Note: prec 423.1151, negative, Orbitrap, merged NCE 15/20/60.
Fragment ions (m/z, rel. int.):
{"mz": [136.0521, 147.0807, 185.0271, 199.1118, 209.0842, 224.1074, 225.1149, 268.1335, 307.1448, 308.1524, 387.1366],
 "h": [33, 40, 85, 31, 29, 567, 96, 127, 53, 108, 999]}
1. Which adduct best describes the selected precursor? [M+Cl]-
2. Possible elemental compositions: C20H24N2O4S (+0.1 ppm), C17H28ClF3O2S (+1.6 ppm), C15H24F4N2O3S (+3.4 ppm), C17H22F6O3 (-4.2 ppm); 65 CHNOPSFCl formulas within 5 ppm
3. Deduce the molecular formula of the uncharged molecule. C20H24N2O4S
4. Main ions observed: 387.1366 C20H23N2O4S-; 185.0271 C8H9O3S-
5. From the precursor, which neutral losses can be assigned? ClH (hydrogen chloride) to 387.1366
6. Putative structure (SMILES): COc1c(C)cc(S(=O)(=O)Nc2ccc(CC(=O)NC3CC3)cc2)cc1C
